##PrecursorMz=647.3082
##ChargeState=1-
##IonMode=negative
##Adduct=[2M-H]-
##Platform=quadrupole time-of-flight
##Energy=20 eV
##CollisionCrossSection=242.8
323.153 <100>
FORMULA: C18H20N4O2
FRAGMENTS: 323.153 C18H19N4O2-
